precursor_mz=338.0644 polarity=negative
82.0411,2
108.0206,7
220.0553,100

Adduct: [M-H]-
Neutral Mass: 339.0711
Formula: C14H17N3O3S2
Fragments: 220.0553 C10H10N3OS-; 108.0206 C4H2N3O-
Smiles: CC(C(=O)Nc1ccnn1C1CCS(=O)(=O)C1)c1cccs1
Name: N-[1-(1,1-dioxo-1lambda6-thiolan-3-yl)-1H-pyrazol-5-yl]-2-(thiophen-2-yl)propanamide
Instrument: Bruker timsTOF Pro 2
Collision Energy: 20 eV
Ccs: 176.3
